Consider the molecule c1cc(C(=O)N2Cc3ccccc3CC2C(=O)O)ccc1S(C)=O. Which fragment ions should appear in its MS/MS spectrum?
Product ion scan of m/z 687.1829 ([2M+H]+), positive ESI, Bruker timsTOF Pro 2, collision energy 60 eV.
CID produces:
High, >30%: 167.017 [C8H7O2S+]
Mid, 5-30%: 121.029, 132.082 [C9H10N+]
Low, <5%: 104.024 [C7H4O+], 111.027 [C6H7S+], 120.021
CCS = 248.3
